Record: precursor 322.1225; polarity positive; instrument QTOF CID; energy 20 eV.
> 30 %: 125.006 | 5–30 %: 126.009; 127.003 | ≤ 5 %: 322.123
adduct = [M+H]+
neutral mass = 321.1147
candidate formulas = C15H19N3O3S (+1.6 ppm), C11H23F3NO2PS (+4.1 ppm), C9H21F2N3O5S (-5.5 ppm), C8H22ClFN5O3P (+6.0 ppm), C8H19F3N5O3P (-7.9 ppm); 51 CHNOPSFCl formulas within 10 ppm
formula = C15H19N3O3S
smiles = Cc1noc(C(NC(=O)c2cscc2C)C2CCOCC2)n1
